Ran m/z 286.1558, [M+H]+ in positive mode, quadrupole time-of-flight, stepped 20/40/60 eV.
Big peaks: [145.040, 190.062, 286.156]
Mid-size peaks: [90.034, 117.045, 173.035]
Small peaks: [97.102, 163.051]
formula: C16H19N3O2
groups: amide; benzene ring; pyrimidine
smiles: O=C(NC1CCCCCC1)c1nc2ccccc2c(=O)[nH]1
